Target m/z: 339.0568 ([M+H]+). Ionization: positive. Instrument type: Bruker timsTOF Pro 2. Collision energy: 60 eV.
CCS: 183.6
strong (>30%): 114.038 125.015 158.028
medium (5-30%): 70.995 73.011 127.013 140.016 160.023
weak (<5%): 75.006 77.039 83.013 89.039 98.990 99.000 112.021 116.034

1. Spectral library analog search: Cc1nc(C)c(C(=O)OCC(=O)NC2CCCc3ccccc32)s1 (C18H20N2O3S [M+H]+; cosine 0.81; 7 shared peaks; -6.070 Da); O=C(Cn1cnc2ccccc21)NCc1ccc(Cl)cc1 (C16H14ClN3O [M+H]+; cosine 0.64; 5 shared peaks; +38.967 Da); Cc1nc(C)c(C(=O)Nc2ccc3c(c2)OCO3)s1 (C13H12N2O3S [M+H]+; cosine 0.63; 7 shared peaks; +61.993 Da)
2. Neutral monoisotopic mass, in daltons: 338.0492
3. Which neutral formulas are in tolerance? C15H15ClN2O3S (+1.0 ppm), C10H15ClF4N2O2S (+4.8 ppm), C15H9F3N2O4 (-5.7 ppm); 122 CHNOPSFCl formulas within 10 ppm
4. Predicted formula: C15H15ClN2O3S
5. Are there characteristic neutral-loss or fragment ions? 125.015 = chlorobenzyl
6. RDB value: 9
7. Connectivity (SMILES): Cc1nc(C)c(C(=O)OCC(=O)NCc2ccccc2Cl)s1
